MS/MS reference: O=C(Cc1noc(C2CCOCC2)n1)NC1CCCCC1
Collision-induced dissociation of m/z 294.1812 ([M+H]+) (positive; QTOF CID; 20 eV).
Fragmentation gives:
- (83.087 : 0.02) = C6H11+
- (100.052 : 0.02) = C3H6N3O+
- (113.060 : 0.02)
- (169.098 : 0.11) = C8H13N2O2+
- (194.093 : 0.04) = C9H12N3O2+
- (195.077 : 0.33) = C9H11N2O3+
- (212.103 : 1.00) = C9H14N3O3+
- (294.182 : 0.70) = C15H24N3O3+
